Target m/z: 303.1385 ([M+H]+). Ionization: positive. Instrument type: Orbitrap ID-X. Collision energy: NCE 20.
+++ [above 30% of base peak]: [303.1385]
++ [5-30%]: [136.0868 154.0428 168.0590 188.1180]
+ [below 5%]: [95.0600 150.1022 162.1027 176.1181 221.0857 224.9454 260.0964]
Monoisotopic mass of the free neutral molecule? 302.1314. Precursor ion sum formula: C14H19N6S+. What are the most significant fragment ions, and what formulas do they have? 168.0590 C7H10N3S+; 162.1027 C9H12N3+; 154.0428 C6H8N3S+; 150.1022 C8H12N3+; 136.0868 C7H10N3+. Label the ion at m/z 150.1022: C8H12N3+. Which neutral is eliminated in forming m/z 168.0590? C7H9N3. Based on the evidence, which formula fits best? C14H18N6S. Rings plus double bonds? 9. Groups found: aniline nitrogen; piperazine; pyrimidine. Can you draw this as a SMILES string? Cc1ccnc(N2CCN(c3nnc(C4CC4)s3)CC2)n1.
